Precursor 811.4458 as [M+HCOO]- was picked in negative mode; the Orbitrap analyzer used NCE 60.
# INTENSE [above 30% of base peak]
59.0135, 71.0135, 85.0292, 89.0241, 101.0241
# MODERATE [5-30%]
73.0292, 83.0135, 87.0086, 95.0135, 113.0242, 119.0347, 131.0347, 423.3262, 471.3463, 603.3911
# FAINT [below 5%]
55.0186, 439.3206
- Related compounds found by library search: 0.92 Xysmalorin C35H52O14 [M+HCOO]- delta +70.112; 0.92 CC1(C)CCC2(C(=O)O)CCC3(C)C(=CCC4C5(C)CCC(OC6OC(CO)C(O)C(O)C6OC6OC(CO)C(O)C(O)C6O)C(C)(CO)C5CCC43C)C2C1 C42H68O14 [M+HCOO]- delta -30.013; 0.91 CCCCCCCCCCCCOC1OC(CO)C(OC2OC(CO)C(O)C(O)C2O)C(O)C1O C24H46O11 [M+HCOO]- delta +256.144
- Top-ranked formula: C41H66O13
- Which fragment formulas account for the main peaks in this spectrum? 471.3463 C30H47O4-; 113.0242 C5H5O3-; 101.0241 C4H5O3-; 89.0241 C3H5O3-; 85.0292 C4H5O2-; 73.0292 C3H5O2-; 71.0135 C3H3O2-; 59.0135 C2H3O2-
- How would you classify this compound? Triterpenoids
- Which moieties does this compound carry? carboxylic acid; alcohol; glycoside
- Which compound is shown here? Cauloside C
- Any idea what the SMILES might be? CC1(C)CCC2(C(=O)O)CCC3(C)C(=CCC4C5(C)CCC(OC6OCC(O)C(O)C6OC6OC(CO)C(O)C(O)C6O)C(C)(CO)C5CCC43C)C2C1
- Organisms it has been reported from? Hedera taurica, Caulophyllum thalictroides, Caulophyllum robustum and others
